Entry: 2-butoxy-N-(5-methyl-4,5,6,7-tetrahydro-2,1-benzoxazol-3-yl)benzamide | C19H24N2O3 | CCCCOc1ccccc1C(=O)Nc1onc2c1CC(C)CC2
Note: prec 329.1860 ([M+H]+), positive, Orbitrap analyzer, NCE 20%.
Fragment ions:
| m/z | rel. int. |
|---|---|
| 59.049 | 2 |
| 107.049 | 5 |
| 119.049 | 15 |
| 121.029 | 3 |
| 135.044 | 3 |
| 136.076 | 6 |
| 149.096 | 2 |
| 154.086 | 2 |
| 159.081 | 3 |
| 177.091 | 100 |
| 230.118 | 2 |
| 286.180 | 7 |
| 329.186 | 48 |
